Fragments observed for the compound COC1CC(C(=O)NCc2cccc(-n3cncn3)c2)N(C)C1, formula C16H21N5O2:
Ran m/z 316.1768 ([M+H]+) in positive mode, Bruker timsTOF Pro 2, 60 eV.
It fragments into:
> 30 %	81.046, 79.030, 77.040
5–30 %	135.092, 121.076, 119.062, 109.076, 94.066
CCS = 173.8
